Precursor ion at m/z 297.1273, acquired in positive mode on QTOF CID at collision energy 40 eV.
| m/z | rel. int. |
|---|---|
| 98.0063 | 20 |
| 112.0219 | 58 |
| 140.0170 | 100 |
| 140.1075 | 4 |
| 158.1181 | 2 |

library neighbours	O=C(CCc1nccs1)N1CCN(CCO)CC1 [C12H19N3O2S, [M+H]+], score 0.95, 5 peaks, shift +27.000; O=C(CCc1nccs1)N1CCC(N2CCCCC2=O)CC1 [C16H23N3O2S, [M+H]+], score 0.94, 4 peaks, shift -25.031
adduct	[M+H]+
neutral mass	296.1195
candidate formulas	C14H20N2O3S (+1.9 ppm), C9H21ClN6OS (+4.8 ppm), C11H19ClF2N4O (-5.1 ppm), C14H20F4S (-7.3 ppm), C15H21O4P (+7.7 ppm); 33 CHNOPSFCl formulas within 10 ppm
formula	C14H20N2O3S
fragments	140.0170 C6H6NOS+, 112.0219 C5H6NS+, 98.0063 C4H4NS+
rdbe	6
smiles	O=C(O)CCC1CCCCN1C(=O)CCc1nccs1
